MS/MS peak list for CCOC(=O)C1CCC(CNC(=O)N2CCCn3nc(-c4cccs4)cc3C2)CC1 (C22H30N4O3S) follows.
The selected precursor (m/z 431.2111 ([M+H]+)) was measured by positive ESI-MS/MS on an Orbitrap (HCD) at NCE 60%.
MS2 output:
{70.0649, 26}|{82.0285, 18}|{95.0854, 5}|{163.0323, 50}|{165.0480, 10}|{177.0481, 63}|{181.0430, 8}|{191.0636, 100}|{192.0590, 7}|{220.0904, 13}|{246.0695, 4}|{323.1872, 24}
